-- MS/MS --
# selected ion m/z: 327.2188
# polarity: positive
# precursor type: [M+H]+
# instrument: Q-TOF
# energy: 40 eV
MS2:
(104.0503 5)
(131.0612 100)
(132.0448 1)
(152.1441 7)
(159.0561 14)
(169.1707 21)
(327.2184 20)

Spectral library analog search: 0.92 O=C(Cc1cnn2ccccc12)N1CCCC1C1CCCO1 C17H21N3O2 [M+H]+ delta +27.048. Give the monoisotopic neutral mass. 326.2107. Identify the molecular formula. C19H26N4O. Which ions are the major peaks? 169.1707 C10H21N2+, 159.0561 C9H7N2O+, 152.1441 C10H18N+, 131.0612 C8H7N2+, 104.0503 C7H6N+. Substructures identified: amide; secondary amine; pyridine; piperidine; pyrazole. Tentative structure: O=C(Cc1cnn2ccccc12)N1CCCC(C2CCNCC2)C1.
